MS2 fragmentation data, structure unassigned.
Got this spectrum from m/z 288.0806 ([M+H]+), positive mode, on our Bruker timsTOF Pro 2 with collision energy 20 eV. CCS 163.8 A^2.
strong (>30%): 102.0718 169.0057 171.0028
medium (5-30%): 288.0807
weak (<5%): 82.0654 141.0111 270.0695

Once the [M+H]+ adduct is accounted for, M = 288.0806 - 1.0073 = 287.0733 Da.
Within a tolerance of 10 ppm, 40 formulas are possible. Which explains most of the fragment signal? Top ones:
C8H12F3N3O5 +1.5 ppm, 100%
C11H14FN3O3S -2.3 ppm, 100%
C13H15ClFNO3 +3.0 ppm, 100%
C12H15FNO4P +3.7 ppm, 100%
C6H12ClF2N7O2 +8.4 ppm, 100%
The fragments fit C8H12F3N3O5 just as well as C13H15ClFNO3, but the true formula is C13H15ClFNO3 (+3.0 ppm, RDBE 6).
Assigned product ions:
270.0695 C13H14ClFNO2+, loss of water (H2O)
102.0718 C5H9FN+, loss of C8H7ClO3
Substructure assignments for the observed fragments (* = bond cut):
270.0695 *CC1CC(F)CN1C(=O)c1ccc(Cl)c(OC)c1
102.0718 *CC1CC(F)CN1*
The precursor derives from [(2S,4S)-1-(4-chloro-3-methoxybenzoyl)-4-fluoropyrrolidin-2-yl]methanol (C13H15ClFNO3), SMILES COc1cc(C(=O)N2CC(F)CC2CO)ccc1Cl.
